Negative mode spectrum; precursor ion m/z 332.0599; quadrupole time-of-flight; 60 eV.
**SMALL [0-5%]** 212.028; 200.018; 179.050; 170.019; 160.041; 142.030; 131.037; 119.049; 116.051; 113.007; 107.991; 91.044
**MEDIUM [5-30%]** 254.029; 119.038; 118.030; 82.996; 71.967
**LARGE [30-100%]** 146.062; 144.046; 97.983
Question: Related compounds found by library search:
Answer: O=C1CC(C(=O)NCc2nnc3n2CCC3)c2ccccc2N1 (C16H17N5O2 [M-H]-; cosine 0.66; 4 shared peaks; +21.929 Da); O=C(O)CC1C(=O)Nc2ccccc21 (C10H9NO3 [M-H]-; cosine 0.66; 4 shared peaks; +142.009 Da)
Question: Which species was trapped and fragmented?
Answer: [M-H]-
Question: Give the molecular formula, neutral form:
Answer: C16H15NO5S
Question: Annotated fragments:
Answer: 254.029 C14H8NO2S-, 146.062 C9H8NO-, 144.046 C9H6NO-, 97.983 C4H2OS-, 82.996 C4H3S-
Question: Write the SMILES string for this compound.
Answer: COc1ccsc1C(=O)NC(C(=O)O)c1ccc2c(c1)CCO2
